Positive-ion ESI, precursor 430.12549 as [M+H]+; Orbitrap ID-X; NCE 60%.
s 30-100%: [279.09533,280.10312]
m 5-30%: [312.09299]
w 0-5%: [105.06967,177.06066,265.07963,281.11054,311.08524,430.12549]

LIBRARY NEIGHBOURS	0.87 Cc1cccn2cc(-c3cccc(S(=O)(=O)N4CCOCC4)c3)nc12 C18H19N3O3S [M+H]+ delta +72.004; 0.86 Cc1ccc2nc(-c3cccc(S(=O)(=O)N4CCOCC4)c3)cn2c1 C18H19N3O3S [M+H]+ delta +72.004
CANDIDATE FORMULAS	C21H23N3O3S2 (+0.3 ppm), C18H24FN3O4S2 (-2.4 ppm), C14H20N7O7P (+4.7 ppm); 111 CHNOPSFCl formulas within 5 ppm
FORMULA	C21H23N3O3S2
GROUPS	aniline nitrogen; sulfonamide; benzene ring; morpholine; thiazole
SMILES	Cc1ccc(Nc2nc(-c3ccc(S(=O)(=O)N4CCOCC4)cc3)cs2)cc1C
